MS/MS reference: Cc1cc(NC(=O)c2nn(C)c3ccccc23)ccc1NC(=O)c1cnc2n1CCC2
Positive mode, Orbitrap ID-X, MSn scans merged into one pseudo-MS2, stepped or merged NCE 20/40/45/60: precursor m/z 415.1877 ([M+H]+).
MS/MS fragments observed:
51.0229:55 77.0385:72 95.0490:250 104.0494:194 105.0446:35 109.0758:22 131.0602:27 159.0551:999 177.0658:103 415.1875:180
